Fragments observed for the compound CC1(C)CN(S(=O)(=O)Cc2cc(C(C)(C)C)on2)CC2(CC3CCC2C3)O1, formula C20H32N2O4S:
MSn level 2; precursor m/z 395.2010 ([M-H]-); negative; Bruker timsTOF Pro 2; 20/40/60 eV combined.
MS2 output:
124.0772,3 (C7H10NO-); 136.0772,2 (C8H10NO-); 137.0931,4; 258.1170,100 (C12H20NO3S-); 331.2380,10; 395.1985,99 (C20H31N2O4S-)
